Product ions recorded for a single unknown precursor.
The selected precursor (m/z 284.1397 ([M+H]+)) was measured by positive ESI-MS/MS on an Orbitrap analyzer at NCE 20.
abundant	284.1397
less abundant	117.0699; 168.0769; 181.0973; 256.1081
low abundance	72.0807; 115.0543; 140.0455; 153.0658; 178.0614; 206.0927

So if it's [M+H]+, the molecule itself is 284.1397 - 1.0073 = 283.1324 Da.
Only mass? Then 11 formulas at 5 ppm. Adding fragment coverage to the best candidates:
C8H19ClFN7O +0.2 ppm, 74%
C7H19FN7O2P +0.8 ppm, 74%
C16H17N3O2 +1.2 ppm, 100%
C13H18FN3O3 -2.8 ppm, 67%
C13H21ClF3N +3.4 ppm, 35%
C16H17N3O2 is favoured by the fragmentation data (+1.2 ppm; RDBE 10).
Fragment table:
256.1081 C14H14N3O2+, loss of ethylene (C2H4)
168.0769 C7H10N3O2+, loss of C9H8
153.0658 C7H9N2O2+, loss of C9H9N
140.0455 C5H6N3O2+, loss of C11H12
117.0699 C9H9+, loss of C7H9N3O2
Product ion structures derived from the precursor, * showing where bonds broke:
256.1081 *OC(=O)c1cnc(NC2(c3ccccc3)CC2)nc1
168.0769 *Nc1ncc(C(=O)OCC)cn1
153.0658 *c1ncc(C(=O)OCC)cn1
140.0455 *Nc1ncc(C(=O)O*)cn1
Verdict: CCOC(=O)c1cnc(NC2(c3ccccc3)CC2)nc1 (formula C16H17N3O2).
